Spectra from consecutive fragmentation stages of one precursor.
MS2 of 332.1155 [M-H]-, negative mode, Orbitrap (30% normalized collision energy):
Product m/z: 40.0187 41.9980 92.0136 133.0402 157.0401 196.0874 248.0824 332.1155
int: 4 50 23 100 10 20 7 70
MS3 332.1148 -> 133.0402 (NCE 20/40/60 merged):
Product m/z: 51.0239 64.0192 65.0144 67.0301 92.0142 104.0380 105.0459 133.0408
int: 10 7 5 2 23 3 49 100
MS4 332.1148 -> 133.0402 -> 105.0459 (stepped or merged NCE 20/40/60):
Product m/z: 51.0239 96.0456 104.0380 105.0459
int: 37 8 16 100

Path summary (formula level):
C18H14N5O2- -(C11H9N3O)-> C7H5N2O- -(CO)-> C6H5N2-
What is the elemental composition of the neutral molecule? C18H15N5O2
Predicted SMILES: Cc1ccn(-c2cccc(NC(=O)c3cc(-c4ccoc4)n[nH]3)c2)n1
